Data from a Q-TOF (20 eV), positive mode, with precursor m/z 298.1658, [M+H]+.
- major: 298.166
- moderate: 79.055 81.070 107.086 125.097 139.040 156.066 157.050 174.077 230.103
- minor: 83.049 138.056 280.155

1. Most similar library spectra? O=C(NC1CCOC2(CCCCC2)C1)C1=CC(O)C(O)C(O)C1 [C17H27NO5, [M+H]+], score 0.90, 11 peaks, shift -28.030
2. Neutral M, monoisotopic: 297.1576
3. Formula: C15H23NO5
4. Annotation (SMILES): O=C(NC1CCOC2(CCC2)C1)C1=CC(O)C(O)C(O)C1
